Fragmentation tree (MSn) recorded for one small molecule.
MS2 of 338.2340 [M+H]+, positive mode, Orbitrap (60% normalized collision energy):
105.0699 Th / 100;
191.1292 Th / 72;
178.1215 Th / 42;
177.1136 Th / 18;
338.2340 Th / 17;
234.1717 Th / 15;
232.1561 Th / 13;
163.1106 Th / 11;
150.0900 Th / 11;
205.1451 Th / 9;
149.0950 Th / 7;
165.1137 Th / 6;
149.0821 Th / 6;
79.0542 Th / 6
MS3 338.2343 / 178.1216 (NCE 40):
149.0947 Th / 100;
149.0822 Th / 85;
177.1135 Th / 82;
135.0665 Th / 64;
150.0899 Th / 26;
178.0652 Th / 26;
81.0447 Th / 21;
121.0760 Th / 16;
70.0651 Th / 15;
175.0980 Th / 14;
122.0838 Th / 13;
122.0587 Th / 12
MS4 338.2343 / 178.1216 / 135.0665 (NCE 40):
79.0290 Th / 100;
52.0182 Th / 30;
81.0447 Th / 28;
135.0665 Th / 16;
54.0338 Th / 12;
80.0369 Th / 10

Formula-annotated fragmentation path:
C20H28N5+, minus C11H14N gives C9H14N4+, minus C3H7 gives C6H7N4+
MolecularFormula: C20H27N5
Structural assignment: CC(c1ccccc1)N1CCN(c2cc(N3CCCC3)ncn2)CC1
